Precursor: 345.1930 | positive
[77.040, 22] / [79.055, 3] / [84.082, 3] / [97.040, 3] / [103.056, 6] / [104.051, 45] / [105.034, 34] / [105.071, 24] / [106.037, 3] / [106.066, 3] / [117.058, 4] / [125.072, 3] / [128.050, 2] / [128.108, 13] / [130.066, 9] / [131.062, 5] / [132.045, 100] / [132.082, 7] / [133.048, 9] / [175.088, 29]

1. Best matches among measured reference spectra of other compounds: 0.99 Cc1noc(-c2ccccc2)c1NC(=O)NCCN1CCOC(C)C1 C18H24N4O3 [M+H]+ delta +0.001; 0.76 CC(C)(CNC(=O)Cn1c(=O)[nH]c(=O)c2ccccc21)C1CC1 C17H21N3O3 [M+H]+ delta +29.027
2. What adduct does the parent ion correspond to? [M+H]+
3. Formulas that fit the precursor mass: C18H24N4O3 (+2.6 ppm), C10H28N6O5S (+4.5 ppm), C14H28F3N2O2P (+4.9 ppm), C15H26ClFN6 (-10.0 ppm); 42 CHNOPSFCl formulas within 10 ppm
4. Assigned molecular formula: C18H24N4O3
5. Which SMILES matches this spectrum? Cc1noc(-c2ccccc2)c1NC(=O)NCCN1CCC(O)CC1
6. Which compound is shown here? 1-[2-(4-hydroxypiperidin-1-yl)ethyl]-3-(3-methyl-5-phenyl-1,2-oxazol-4-yl)urea
7. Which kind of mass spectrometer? Bruker timsTOF Pro 2
8. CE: 60 eV
9. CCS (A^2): 185.2
